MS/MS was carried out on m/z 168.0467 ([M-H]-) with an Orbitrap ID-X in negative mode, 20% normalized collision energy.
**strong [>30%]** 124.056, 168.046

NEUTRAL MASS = 169.0539
FORMULA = C8H8FNO2
SMILES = CNc1ccc(F)cc1C(=O)O
